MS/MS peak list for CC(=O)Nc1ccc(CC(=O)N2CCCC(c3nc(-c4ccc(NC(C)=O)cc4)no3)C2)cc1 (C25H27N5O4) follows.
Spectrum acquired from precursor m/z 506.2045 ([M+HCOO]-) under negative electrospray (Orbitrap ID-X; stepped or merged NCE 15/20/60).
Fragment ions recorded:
44.998  0.04
127.087  0.09
131.048  0.36 (C7H5N3-)
132.056  0.53 (C7H6N3-)
152.082  0.03 (C7H10N3O-)
158.035  1.00 (C8H4N3O-)
169.097  0.09
173.058  0.29
174.066  0.97 (C9H8N3O-)
248.081  0.06
284.138  0.10
285.132  0.18
417.190  0.02
418.186  0.05
460.197  0.47 (C25H26N5O4-)
